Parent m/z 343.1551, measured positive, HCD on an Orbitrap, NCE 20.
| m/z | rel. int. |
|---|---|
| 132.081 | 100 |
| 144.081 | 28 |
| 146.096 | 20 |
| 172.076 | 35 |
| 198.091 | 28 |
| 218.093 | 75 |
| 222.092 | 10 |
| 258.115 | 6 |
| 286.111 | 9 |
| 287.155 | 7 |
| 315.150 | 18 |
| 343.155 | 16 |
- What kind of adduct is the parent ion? [M+H]+
- Formula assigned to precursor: C21H19N4O+
- Note: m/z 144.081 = C10H10N+
- Formula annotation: C21H18N4O
- Translate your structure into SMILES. CCc1c(C(=O)Nc2ccc3ccccc3c2)nnn1-c1ccccc1
